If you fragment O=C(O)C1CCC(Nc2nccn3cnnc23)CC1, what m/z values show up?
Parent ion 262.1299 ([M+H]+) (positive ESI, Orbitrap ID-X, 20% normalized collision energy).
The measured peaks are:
peaks:
- [262.1300, 100]
- [244.1194, 58]
- [136.0618, 80]
- [81.0699, 5]
